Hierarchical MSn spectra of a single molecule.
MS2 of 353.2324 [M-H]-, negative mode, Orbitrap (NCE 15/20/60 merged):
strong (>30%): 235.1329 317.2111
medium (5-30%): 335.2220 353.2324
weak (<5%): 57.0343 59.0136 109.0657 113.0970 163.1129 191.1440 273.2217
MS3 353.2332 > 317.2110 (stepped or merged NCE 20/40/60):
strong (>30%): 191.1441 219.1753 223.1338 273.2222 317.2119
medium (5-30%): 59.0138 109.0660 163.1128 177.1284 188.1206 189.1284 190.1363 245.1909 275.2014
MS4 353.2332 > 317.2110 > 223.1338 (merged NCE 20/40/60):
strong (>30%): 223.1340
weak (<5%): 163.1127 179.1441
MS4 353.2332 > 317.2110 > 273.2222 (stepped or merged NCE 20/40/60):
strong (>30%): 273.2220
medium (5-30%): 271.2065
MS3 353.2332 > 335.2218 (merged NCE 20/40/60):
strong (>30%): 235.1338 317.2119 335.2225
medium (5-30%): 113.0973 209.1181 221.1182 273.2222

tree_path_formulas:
C20H33O5- -(H4O2)-> C20H29O3- -(C7H10)-> C13H19O3-
C20H33O5- -(H4O2)-> C20H29O3- -(CO2)-> C19H29O-
C20H33O5- -(H2O)-> C20H31O4-
1. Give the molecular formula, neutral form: C20H34O5
2. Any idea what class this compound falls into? Fatty Acyls
3. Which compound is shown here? alprostadil
4. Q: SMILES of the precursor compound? CCCCCC(O)C=CC1C(O)CC(=O)C1CCCCCCC(=O)O
5. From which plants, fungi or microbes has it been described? Larix sibirica, Homo sapiens
